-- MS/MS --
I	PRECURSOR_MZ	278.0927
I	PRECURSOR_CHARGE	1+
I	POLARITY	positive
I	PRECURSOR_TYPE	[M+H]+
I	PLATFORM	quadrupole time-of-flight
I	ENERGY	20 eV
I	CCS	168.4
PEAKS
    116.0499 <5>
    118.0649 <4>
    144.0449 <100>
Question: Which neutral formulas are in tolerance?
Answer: C16H11N3O2 (+1.1 ppm), C9H11N9S (-1.4 ppm), C7H17ClFN3O5 (+4.9 ppm), C8H15F4N3OS (-6.4 ppm); 32 CHNOPSFCl formulas within 10 ppm
Question: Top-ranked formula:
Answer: C16H11N3O2
Question: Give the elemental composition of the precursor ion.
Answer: C16H12N3O2+
Question: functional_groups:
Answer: amide; phenol; nitrile; benzene ring; indole
Question: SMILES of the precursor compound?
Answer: N#Cc1ccc(O)c(NC(=O)c2cccc3cc[nH]c23)c1
Question: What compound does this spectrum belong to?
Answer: N-(5-cyano-2-hydroxyphenyl)-1H-indole-7-carboxamide
